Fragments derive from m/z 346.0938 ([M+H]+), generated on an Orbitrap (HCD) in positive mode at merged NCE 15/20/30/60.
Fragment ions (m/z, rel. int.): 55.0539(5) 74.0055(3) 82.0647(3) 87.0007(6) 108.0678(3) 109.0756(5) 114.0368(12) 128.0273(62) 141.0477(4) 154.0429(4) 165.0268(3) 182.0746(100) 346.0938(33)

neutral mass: 345.0871
precursor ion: C13H15F3N5OS+
fragments: 182.0746 C8H12N3S+, 165.0268 C5H4F3N2O+, 154.0429 C6H8N3S+, 141.0477 C6H9N2S+, 128.0273 C4H6N3S+, 109.0756 C6H9N2+, 87.0007 C2H3N2S+, 55.0539 C4H7+
formula: C13H14F3N5OS
rdbe: 8
groups: aniline nitrogen; piperidine; pyrimidine; trifluoromethyl
smiles: Cc1nsc(N2CCC(Oc3nccc(C(F)(F)F)n3)CC2)n1
